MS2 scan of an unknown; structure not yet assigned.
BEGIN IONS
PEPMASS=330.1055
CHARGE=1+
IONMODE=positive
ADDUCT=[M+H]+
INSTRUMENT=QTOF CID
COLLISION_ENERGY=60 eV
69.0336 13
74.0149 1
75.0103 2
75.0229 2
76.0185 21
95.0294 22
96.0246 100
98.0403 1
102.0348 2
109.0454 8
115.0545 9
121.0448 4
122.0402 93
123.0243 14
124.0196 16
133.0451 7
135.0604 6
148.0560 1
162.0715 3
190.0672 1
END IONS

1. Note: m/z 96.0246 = C5H3FN+
2. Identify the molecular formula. C17H13F2N3O2
3. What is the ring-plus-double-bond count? 12
4. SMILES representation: c1(F)ccc(-c2nc(CCNC(=O)c3cncc(F)c3)co2)cc1
5. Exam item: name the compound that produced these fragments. 5-fluoro-N-{2-[2-(4-fluorophenyl)-1,3-oxazol-4-yl]ethyl}pyridine-3-carboxamide
